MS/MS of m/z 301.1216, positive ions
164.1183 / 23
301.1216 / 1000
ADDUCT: [M+H]+
FORMULA: C16H17ClN4
SMILES: Cc1cc(N(C)C)n2nc(-c3ccc(Cl)cc3)c(C)c2n1
INSTRUMENT: Orbitrap ID-X
COLLISION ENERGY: 20% (normalized)
